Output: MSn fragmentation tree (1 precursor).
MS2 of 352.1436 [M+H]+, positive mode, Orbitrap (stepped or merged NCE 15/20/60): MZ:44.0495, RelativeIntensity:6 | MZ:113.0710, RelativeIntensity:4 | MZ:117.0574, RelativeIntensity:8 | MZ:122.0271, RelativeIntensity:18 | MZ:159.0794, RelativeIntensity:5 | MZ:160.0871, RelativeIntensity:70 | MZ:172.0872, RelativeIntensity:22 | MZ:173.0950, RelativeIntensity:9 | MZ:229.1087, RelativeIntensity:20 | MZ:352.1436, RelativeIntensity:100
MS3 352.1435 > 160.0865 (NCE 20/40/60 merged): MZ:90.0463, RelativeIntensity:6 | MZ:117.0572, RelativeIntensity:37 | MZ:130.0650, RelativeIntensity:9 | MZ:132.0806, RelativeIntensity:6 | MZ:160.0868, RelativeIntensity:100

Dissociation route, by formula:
C15H22N5O3S+ -(C6H12N2O3S)-> C9H10N3+
FORMULA	C15H21N5O3S
SMILES	Cc1cc(-c2ccncc2)nn1CCNC(=O)CN(C)S(C)(=O)=O
